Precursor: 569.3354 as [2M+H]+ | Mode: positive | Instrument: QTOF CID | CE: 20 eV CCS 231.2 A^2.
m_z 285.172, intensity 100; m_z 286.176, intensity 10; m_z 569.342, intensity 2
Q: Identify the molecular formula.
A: C16H20N4O
